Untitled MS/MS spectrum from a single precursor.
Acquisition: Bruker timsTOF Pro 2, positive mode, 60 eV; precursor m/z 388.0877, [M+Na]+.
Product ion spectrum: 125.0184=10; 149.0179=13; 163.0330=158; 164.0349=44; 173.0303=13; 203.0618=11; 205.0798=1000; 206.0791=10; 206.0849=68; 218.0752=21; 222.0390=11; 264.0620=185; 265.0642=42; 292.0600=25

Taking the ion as [M+Na]+, the neutral mass is 388.0877 - 22.9892 = 365.0985 Da.
Formula: C15H19N5O2S2, +1.3 ppm, RDBE 9 (one of 119 candidates at 10 ppm).
Annotated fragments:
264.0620 C12H14N3S2+, loss of C3H5N2NaO2
205.0798 C11H13N2S+, loss of C4H6N3NaO2S
Candidate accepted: CNC(=O)NC(=O)CSc1nc(N)c2c3c(sc2n1)CC(C)CC3, C15H19N5O2S2.
